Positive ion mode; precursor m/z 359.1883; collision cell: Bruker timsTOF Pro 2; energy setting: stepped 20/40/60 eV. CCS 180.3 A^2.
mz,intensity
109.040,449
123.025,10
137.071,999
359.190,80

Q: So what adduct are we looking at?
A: [M+H]+
Q: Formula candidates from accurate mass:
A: C19H23FN4O2 (+1.4 ppm), C14H24ClFN8 (+3.8 ppm), C11H22N10O4 (-4.3 ppm); 62 CHNOPSFCl formulas within 10 ppm
Q: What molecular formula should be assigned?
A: C19H23FN4O2
Q: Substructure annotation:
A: amide, benzene ring, pyrazole, aryl fluoride
Q: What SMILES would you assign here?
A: CCn1ncc(C(=O)N2CCCN(C(=O)c3ccc(F)cc3)CC2)c1C
Q: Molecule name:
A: 1-(1-ethyl-5-methyl-1H-pyrazole-4-carbonyl)-4-(4-fluorobenzoyl)-1,4-diazepane
